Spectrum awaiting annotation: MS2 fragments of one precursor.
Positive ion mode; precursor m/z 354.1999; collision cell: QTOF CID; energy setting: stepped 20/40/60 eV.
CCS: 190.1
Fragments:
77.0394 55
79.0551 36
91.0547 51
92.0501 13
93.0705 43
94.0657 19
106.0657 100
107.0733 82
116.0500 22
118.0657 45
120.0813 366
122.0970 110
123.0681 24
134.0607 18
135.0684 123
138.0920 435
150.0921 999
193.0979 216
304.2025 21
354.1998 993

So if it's [M+H]+, the molecule itself is 354.1999 - 1.0073 = 353.1926 Da.
Accurate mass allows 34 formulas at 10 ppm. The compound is C18H25F2N3O2 (+3.2 ppm, 7 rings plus double bonds).
Identify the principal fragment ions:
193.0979 C10H13N2O2+, loss of C8H13F2N
135.0684 C8H9NO+, loss of C10H17F2N2O
120.0813 C8H10N+, loss of C10H16F2N2O2
118.0657 C8H8N+, loss of C10H18F2N2O2
107.0733 C7H9N+, loss of C11H17F2N2O2
106.0657 C7H8N+, loss of C11H18F2N2O2
91.0547 C7H7+, loss of C11H19F2N3O2
Substructure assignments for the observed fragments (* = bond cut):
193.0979 *C(=O)NCc1c(C)cc(C)nc1OC
135.0684 *c1c(C)cc(C)nc1OC
120.0813 *Cc1c(C)cc(C)nc1*
118.0657 *Cc1c(C)cc(C)nc1*
Final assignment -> 3-{1,1-difluorospiro[2.5]octan-6-yl}-1-[(2-methoxy-4,6-dimethylpyridin-3-yl)methyl]urea, C18H25F2N3O2, COc1nc(C)cc(C)c1CNC(=O)NC1CCC2(CC1)CC2(F)F
